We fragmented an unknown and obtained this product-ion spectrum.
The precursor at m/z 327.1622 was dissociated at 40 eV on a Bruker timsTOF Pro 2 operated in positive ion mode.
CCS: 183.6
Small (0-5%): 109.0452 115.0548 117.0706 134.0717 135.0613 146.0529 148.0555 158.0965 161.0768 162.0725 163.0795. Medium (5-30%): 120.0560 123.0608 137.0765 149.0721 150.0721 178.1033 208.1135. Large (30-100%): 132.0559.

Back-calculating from [M+H]+, 327.1622 - 1.0073 yields a neutral mass of 326.1549 Da.
40 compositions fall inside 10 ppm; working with C18H19FN4O (+1.9 ppm; RDBE 11).
Identify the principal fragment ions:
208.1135 C12H15FNO+, loss of C6H5N3
178.1033 C11H13FN+, loss of C7H7N3O
150.0721 C9H9FN+, loss of C9H11N3O
137.0765 C9H10F+, loss of C9H10N4O
132.0559 C7H6N3+, loss of C11H14FNO
123.0608 C8H8F+, loss of C10H12N4O
120.0560 C6H6N3+, loss of C12H14FNO
Structural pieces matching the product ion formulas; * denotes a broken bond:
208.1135 *CN1CCOC(c2ccc(F)c(C)c2)C1
137.0765 *CC(*)c1ccc(F)c(C)c1
132.0559 *Cc1cnc2cnccn12
123.0608 *C(*)c1ccc(F)c(C)c1
Taken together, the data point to Cc1cc(C2CN(Cc3cnc4cnccn34)CCO2)ccc1F (C18H19FN4O).
